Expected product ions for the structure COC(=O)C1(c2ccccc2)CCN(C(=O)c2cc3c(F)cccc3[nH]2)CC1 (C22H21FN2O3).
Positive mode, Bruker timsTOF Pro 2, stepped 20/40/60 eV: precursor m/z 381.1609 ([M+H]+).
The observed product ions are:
| m/z | rel. int. | ion |
|---|---|---|
| 220.134 | 999 |  |
| 162.036 | 830 | C9H5FNO+ |
| 160.113 | 458 |  |
| 381.162 | 442 | C22H22FN2O3+ |
| 321.140 | 369 | C20H18FN2O+ |
| 134.041 | 260 | C8H5FN+ |
| 107.030 | 216 |  |
| 218.118 | 172 |  |
| 143.086 | 83 |  |
| 246.113 | 67 | C14H16NO3+ |
| 148.056 | 66 |  |
| 131.086 | 66 |  |
Ion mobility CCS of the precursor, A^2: 191.1
